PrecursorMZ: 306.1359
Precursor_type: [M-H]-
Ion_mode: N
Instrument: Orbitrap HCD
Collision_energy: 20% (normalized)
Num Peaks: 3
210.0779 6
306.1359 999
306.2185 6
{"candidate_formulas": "C9H18F5N5O (+0.1 ppm), C17H17N5O (-0.4 ppm), C9H19ClFN9 (-1.4 ppm), C14H26FNOS2 (-2.6 ppm), C14H18FN5O2 (-4.2 ppm); 12 CHNOPSFCl formulas within 5 ppm", "formula": "C17H17N5O", "precursor_ion": "C17H16N5O-"}
